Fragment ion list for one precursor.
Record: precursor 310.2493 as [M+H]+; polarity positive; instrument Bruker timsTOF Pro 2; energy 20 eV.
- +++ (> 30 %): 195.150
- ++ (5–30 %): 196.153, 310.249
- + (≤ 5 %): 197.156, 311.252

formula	C17H31N3O2
smiles	C=CCNC(=O)CN1CCC(CN2CC(C)OC(C)C2)CC1
